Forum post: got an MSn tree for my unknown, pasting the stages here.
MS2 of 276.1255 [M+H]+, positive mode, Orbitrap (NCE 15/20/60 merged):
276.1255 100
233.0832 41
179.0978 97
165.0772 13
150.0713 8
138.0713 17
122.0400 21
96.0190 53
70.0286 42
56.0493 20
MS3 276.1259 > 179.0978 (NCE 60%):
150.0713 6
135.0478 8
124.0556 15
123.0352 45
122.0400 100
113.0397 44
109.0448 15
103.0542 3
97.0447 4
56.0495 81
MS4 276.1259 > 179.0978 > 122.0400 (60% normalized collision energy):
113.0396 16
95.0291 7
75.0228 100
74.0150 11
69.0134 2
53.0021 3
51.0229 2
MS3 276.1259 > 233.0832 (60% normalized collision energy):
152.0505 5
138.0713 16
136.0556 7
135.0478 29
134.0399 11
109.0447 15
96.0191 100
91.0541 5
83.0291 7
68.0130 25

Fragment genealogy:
C13H15FN5O+ -(C3H3N3O)-> C10H12FN2+ -(C3H7N)-> C7H5FN+
C13H15FN5O+ -(C2H5N)-> C11H10FN4O+
FORMULA	C13H14FN5O
SMILES	O=C(c1cn[nH]n1)N1CCN(c2ccc(F)cc2)CC1
